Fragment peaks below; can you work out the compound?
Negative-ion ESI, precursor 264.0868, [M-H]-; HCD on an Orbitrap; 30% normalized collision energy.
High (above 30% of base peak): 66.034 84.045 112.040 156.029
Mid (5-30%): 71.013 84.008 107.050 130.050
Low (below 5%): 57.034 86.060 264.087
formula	C13H15NO5
smiles	O=C(O)C1CC(O)CN1C(=O)OCc1ccccc1
